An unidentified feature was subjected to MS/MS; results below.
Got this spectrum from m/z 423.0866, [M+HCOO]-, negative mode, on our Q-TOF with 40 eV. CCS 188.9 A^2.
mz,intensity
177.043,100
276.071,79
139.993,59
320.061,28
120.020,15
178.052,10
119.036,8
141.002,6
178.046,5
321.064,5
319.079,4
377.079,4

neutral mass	378.0886
precursor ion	C18H19N2O8S-
fragments	320.061 C15H14NO5S-, 276.071 C14H14NO3S-, 177.043 C9H7NO3-, 139.993 C6H4O2S-, 120.020 C7H4O2-
formula	C17H18N2O6S
rdbe	10
groups	ester; amide; methoxy; aniline nitrogen; sulfonamide; benzene ring
smiles	COc1ccccc1N(C)S(=O)(=O)c1ccc(C(=O)OCC(N)=O)cc1
name	carbamoylmethyl 4-[(2-methoxyphenyl)(methyl)sulfamoyl]benzoate
